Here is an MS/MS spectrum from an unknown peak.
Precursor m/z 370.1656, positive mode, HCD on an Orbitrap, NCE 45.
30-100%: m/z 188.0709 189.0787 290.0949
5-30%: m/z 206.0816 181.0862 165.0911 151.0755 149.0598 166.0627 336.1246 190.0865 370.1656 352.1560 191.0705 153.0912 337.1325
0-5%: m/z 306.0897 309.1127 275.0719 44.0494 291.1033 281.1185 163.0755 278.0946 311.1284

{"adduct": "[M+H]+", "fragments": "352.1560 C21H22NO4+, 337.1325 C20H19NO4+, 336.1246 C20H18NO4+, 306.0897 C19H14O4+, 290.0949 C19H14O3+", "formula": "C21H23NO5", "groups": "ketone; methoxy; tertiary amine; benzene ring", "smiles": "COc1ccc2c(c1OC)CN(C)CCc1cc3c(cc1C(=O)C2)OCO3", "name": "Allocryptopine", "main_family": "Papaveraceae"}
